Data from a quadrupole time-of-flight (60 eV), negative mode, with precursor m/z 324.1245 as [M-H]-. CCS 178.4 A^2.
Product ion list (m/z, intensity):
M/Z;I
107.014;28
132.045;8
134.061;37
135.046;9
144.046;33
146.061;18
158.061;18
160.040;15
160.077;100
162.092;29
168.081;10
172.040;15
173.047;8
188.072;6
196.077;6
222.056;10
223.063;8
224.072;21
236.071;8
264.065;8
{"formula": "C19H19NO4", "smiles": "CC1CCN(C(=O)c2ccc3c(c2)OCCO3)c2c(O)cccc21", "name": "1-(2,3-dihydro-1,4-benzodioxine-6-carbonyl)-4-methyl-1,2,3,4-tetrahydroquinolin-8-ol"}
